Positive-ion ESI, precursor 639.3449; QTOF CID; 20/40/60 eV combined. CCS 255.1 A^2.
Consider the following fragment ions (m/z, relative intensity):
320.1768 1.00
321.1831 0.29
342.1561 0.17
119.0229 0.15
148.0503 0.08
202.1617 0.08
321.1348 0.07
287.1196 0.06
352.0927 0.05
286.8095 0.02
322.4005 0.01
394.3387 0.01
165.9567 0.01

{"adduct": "[2M+H]+", "neutral_mass": "319.1685", "fragments": "320.1768 C20H22N3O+; 287.1196 C19H15N2O+; 148.0503 C7H6N3O+; 119.0229 C6H3N2O+", "formula": "C20H21N3O", "rdbe": "12", "smiles": "N#Cc1cc(C(=O)N2CC3(CCCCC3)C2c2ccccc2)c[nH]1", "name": "4-{1-phenyl-2-azaspiro[3.5]nonane-2-carbonyl}-1H-pyrrole-2-carbonitrile"}
